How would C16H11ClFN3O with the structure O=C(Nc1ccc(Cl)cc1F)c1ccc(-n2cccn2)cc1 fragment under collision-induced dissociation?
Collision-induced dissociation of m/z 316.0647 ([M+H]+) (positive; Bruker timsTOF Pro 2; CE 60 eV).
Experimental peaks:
# Large
116.050 / 116.991 / 143.060 [C9H7N2+] / 144.001 [C6H4ClFN+]
# Medium
77.039 [C6H5+] / 89.039 [C7H5+] / 91.054 / 118.065 / 142.053 / 144.068 [C9H8N2+]
CCS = 180.5
